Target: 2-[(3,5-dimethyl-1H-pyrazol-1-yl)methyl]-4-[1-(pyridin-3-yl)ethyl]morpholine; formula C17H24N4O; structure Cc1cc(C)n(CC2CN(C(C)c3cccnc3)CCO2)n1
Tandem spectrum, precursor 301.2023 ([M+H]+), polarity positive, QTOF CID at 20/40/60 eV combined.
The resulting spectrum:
**>30%** 106.066; 196.145; 301.203
**5-30%** 78.035; 97.077; 108.081; 109.078; 135.092; 153.103; 194.130
**<5%** 77.040; 98.061
Collision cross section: 166.9
